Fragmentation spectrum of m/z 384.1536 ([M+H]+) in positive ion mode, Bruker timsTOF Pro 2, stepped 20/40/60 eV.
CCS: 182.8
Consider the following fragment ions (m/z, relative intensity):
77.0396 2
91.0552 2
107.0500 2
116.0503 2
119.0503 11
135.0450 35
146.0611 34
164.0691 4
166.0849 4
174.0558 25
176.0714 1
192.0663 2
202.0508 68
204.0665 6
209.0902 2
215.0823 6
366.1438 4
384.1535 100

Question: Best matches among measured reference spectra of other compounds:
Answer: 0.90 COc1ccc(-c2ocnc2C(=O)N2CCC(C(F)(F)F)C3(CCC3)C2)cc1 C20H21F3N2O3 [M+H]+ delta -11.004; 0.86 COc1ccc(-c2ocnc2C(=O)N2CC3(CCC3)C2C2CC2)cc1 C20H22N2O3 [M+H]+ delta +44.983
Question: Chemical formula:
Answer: C18H20F3N3O3
Question: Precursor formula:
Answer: C18H21F3N3O3+
Question: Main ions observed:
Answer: 204.0665 C11H10NO3+; 202.0508 C11H8NO3+; 166.0849 C7H11F3N+
Question: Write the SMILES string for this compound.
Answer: COc1ccc(-c2ocnc2C(=O)NCC2CCN(CC(F)(F)F)C2)cc1
